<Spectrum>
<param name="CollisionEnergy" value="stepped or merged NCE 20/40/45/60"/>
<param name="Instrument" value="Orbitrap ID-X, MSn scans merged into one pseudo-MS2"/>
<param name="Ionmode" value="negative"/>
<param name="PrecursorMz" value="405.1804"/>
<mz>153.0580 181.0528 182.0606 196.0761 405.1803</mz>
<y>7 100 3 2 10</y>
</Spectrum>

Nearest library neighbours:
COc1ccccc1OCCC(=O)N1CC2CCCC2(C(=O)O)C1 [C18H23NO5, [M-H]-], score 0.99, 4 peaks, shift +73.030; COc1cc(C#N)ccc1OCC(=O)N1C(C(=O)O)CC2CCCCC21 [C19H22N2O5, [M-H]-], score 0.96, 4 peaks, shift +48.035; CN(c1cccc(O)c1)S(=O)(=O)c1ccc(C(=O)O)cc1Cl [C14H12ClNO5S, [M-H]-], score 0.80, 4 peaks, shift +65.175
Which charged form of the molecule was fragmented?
[M-H]-
MolecularFormula:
C24H26N2O4
Which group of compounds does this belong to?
Indoles and derivatives / Carbazoles
Title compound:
carvedilol
Candidate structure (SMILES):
COc1ccccc1OCCNCC(O)COc1cccc2[nH]c3ccccc3c12
